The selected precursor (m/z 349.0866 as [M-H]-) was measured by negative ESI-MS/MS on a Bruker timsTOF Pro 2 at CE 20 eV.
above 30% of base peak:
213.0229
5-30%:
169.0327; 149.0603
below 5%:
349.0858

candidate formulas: C16H18N2O5S (+0.7 ppm), C15H20ClFO6 (+1.8 ppm), C16H25Cl2O2P (-8.7 ppm); 111 CHNOPSFCl formulas within 10 ppm
formula: C16H18N2O5S
precursor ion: C16H17N2O5S-
smiles: Cc1cc(C)c(S(=O)(=O)Nc2c(C)noc2C2CC2)cc1C(=O)O
name: 5-[(5-cyclopropyl-3-methyl-1,2-oxazol-4-yl)sulfamoyl]-2,4-dimethylbenzoic acid
